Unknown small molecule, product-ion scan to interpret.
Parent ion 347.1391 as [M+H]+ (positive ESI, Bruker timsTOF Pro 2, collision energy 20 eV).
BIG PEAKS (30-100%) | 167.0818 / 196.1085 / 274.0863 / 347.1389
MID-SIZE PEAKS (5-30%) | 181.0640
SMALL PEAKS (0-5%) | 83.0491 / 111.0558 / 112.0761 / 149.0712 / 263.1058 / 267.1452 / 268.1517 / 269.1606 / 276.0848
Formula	C13H22N4O5S
Smiles	CCNC(=O)CN(CC1CCC(c2nc(C)no2)O1)S(C)(=O)=O
